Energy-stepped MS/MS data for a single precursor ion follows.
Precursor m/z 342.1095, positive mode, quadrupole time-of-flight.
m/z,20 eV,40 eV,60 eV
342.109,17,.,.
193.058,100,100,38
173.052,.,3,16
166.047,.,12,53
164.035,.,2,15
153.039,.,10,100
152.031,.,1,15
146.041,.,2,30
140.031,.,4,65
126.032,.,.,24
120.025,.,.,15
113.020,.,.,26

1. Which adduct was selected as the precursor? [M+H]+
2. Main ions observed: 193.058 C10H7F2N2+; 113.020 C6H3F2+
3. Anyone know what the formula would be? C15H17F2N3O2S
4. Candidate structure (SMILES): CC1CN(Cc2ccn(-c3ccc(F)cc3F)n2)CCS1(=O)=O
